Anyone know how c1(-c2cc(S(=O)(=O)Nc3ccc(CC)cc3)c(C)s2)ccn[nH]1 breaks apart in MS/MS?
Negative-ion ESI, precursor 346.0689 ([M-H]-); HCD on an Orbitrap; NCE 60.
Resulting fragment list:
* 65.0139 -> 0.04
* 119.0735 -> 0.18
* 120.0812 -> 1.00
* 146.0717 -> 0.05
* 161.0171 -> 0.07
* 162.0249 -> 0.84
* 163.0327 -> 0.05
